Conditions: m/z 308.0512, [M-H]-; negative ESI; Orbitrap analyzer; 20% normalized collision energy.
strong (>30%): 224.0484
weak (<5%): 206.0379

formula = C15H16ClNO2S
precursor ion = C15H15ClNO2S-
fragments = 224.0484 C11H11ClNO2-; 206.0379 C11H9ClNO-
smiles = O=C(CCc1cccc(Cl)c1)NCC(O)c1cccs1
